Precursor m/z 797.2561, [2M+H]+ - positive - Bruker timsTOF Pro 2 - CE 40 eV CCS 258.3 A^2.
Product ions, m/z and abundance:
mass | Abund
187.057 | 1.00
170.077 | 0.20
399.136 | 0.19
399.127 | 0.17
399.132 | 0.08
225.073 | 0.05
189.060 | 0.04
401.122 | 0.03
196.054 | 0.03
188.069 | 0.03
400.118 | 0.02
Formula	C17H20F2N4O3S
Smiles	COc1ccc(CNC(=O)N2CCN(c3nccs3)CC2)c(OC(F)F)c1
